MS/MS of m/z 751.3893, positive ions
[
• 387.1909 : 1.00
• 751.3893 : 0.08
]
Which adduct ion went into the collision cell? [2M+Na]+
What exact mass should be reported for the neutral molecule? 364.2012
Formula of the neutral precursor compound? C20H24N6O
Which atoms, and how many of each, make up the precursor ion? C40H48N12NaO2+
What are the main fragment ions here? 387.1909 C20H24N6NaO+
RDB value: 12
MS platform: Bruker timsTOF Pro 2
Collision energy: 20 eV
Collision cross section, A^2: 293.2
